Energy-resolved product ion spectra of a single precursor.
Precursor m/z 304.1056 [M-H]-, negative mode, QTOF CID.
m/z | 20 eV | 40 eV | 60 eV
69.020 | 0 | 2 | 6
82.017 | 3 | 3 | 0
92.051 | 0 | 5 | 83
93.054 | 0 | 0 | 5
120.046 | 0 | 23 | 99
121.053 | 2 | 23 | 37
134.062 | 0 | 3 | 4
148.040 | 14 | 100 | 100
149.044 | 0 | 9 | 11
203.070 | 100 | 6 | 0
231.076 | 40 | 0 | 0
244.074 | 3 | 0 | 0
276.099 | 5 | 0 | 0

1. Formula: C13H15N5O4
2. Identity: methyl 2-{3-methyl-4-[2-(1H-1,2,3,4-tetrazol-1-yl)acetamido]phenoxy}acetate
3. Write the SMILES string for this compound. COC(=O)COc1ccc(NC(=O)Cn2cnnn2)c(C)c1
